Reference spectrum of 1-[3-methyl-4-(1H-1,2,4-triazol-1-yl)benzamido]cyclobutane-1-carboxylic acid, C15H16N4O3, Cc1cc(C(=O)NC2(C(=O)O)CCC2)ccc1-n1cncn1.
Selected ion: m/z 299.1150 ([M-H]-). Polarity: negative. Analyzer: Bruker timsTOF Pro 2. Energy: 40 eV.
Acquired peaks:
227.0933	24	C12H11N4O-
212.0706	4	C13H10NO2-
200.0834	6
184.0499	2	C10H6N3O-
158.0724	100	C9H8N3-
157.0638	5
131.0614	6
68.0246	5	C2H2N3-
Ion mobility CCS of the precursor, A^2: 190.5
